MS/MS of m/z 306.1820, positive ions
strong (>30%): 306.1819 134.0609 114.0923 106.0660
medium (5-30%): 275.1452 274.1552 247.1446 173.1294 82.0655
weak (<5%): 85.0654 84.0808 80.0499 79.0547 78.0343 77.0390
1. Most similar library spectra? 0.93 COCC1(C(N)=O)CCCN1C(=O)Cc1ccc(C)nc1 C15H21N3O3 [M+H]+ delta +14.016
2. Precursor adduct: [M+H]+
3. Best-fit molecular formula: C16H23N3O3
4. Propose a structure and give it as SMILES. C1(COC)(C(=O)NC)CCCN1C(=O)Cc1cccnc1C
5. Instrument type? Bruker timsTOF Pro 2
6. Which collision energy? stepped 20/40/60 eV
7. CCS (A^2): 173.5
